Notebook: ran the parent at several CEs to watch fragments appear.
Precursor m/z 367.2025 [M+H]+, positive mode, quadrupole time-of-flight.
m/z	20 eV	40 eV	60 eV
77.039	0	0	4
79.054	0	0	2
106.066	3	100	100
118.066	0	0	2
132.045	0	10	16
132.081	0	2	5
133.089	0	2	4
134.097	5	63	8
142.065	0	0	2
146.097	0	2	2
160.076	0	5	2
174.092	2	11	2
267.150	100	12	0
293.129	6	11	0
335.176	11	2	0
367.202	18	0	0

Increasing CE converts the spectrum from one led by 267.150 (C17H19N2O+) to one led by 106.066 (C7H8N+).
fragments: 335.176 C21H23N2O2+, 293.129 C18H17N2O2+, 267.150 C17H19N2O+, 174.092 C11H12NO+, 134.097 C9H12N+, 132.045 C8H6NO+, 106.066 C7H8N+
formula: C22H26N2O3
name: 3-methoxy-N-{4-[2-oxo-2-(1,2,3,4-tetrahydroquinolin-1-yl)ethyl]phenyl}butanamide
smiles: c1ccc2c(c1)N(C(=O)Cc1ccc(NC(=O)CC(C)OC)cc1)CCC2
